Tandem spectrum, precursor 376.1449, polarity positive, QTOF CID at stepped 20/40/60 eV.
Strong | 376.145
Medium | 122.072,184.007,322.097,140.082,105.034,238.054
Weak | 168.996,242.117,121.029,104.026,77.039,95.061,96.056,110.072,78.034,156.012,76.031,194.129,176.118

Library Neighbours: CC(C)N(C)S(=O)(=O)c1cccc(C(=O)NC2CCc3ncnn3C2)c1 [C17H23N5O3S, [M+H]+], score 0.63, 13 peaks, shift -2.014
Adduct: [M+H]+
Neutral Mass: 375.1365
Formula: C17H21N5O3S
Fragments: 322.097 C13H16N5O3S+; 184.007 C7H6NO3S+; 122.072 C6H8N3+
Diagnostic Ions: 105.034 = benzoyl
Smiles: c12ncnn1CC(NC(=O)c1cccc(S(=O)(=O)NCC3CC3)c1)CC2
